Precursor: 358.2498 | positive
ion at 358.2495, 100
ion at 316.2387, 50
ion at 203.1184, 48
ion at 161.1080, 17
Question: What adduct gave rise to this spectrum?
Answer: [M+H]+
Question: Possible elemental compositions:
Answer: C18H32FN3O3 (-0.7 ppm), C21H31N3O2 (+2.5 ppm), C20H36ClNO2 (-2.6 ppm); 21 CHNOPSFCl formulas within 10 ppm
Question: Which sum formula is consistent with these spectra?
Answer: C21H31N3O2
Question: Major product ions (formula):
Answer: 316.2387 C19H30N3O+, 203.1184 C12H15N2O+, 161.1080 C10H13N2+
Question: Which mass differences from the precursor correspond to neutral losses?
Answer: C2H2O (ketene) to 316.2387
Question: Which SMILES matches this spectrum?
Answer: CC(=O)N1CCCN(CC(=O)N(C)CC2CCCCC2)c2ccccc21
Question: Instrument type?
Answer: Bruker timsTOF Pro 2
Question: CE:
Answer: 20 eV
Question: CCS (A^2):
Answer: 187.7
